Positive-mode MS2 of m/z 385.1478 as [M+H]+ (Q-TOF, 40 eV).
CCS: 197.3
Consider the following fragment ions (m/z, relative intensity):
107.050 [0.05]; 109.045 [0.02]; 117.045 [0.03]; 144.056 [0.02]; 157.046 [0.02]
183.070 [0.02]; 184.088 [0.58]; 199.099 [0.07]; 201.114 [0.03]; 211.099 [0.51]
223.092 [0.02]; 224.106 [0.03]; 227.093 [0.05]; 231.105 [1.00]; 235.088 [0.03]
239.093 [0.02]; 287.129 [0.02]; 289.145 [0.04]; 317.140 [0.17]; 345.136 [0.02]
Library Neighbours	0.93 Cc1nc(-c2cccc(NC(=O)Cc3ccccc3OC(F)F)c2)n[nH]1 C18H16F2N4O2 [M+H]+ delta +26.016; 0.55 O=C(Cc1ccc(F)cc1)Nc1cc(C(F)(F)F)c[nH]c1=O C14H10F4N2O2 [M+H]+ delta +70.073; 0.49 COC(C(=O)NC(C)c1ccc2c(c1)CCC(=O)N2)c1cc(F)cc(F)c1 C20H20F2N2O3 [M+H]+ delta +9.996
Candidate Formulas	C13H18F2N10S (+0.1 ppm), C20H18F2N4O2 (+1.9 ppm), C15H19ClF2N8 (+4.2 ppm), C15H29O7PS (+8.8 ppm), C9H24Cl2F2N8O2 (+9.9 ppm); 127 CHNOPSFCl formulas within 10 ppm
Formula	C20H18F2N4O2
Groups	amide; benzene ring
Smiles	O=C(Cc1ccccc1OC(F)F)Nc1cccc(-c2nc(C3CC3)n[nH]2)c1
Name	N-[3-(3-cyclopropyl-1H-1,2,4-triazol-5-yl)phenyl]-2-[2-(difluoromethoxy)phenyl]acetamide
